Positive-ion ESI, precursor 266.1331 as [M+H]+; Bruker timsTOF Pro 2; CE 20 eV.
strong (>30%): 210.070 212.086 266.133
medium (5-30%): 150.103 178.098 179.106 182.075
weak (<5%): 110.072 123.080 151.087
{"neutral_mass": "265.1249", "formula": "C13H19N3OS", "smiles": "O=C1C(SCC=CC)CCCN1c1cnn(C)c1", "name": "3-(but-2-en-1-ylsulfanyl)-1-(1-methyl-1H-pyrazol-4-yl)piperidin-2-one"}
